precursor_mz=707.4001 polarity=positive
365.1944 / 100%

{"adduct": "[2M+Na]+", "formula": "C19H26N4O2", "instrument": "Bruker timsTOF Pro 2", "collision_energy": "20/40/60 eV combined", "ccs": "263.3"}
